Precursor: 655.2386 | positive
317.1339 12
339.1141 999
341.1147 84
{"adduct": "[2M+Na]+", "formula": "C17H20N2O2S", "fragments": "339.1141 C17H20N2NaO2S+", "rdbe": "9", "instrument": "Bruker timsTOF Pro 2", "collision_energy": "20 eV", "ccs": "243.7"}
